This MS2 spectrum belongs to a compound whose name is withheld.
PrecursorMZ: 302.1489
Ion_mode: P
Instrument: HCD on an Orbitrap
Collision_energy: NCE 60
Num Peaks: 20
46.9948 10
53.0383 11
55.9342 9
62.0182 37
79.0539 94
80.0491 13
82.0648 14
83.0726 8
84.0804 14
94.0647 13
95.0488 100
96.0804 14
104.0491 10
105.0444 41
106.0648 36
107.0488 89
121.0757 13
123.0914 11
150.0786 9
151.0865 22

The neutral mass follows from [M+H]+ as 302.1489 - 1.0073 = 301.1416 Da.
Considering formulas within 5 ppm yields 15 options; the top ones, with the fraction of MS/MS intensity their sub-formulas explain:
C10H20N7O2P 0.0 ppm, 90%
C11H20ClN7O -0.5 ppm, 90%
C9H16FN9O2 +1.7 ppm, 90%
C16H19N3O3 -3.4 ppm, 90%
Fragment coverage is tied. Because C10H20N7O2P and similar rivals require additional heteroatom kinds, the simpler C16H19N3O3 is chosen (-3.4 ppm; RDBE 9).
Subformula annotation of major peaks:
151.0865 C8H11N2O+, loss of C8H9NO2
107.0488 C7H7O+, loss of C9H13N3O2
106.0648 C7H8N+, loss of C9H12N2O3
105.0444 C6H5N2+, loss of C10H15NO3
95.0488 C6H7O+, loss of C10H13N3O2
84.0804 C5H10N+, loss of C11H10N2O3; tetrahydropyridinium (piperidine type)
79.0539 C6H7+, loss of C10H13N3O3
Cleaved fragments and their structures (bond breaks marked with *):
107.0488 *COc1ccccc1
95.0488 *Oc1ccccc1
84.0804 *C1CCN(*)CC1
79.0539 *c1ccccc1
Answer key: 1-[4-(5-AMINO-1,2-OXAZOL-3-YL)PIPERIDIN-1-YL]-2-PHENOXYETHAN-1-ONE (C16H19N3O3); SMILES Nc1cc(C2CCN(C(=O)COc3ccccc3)CC2)no1
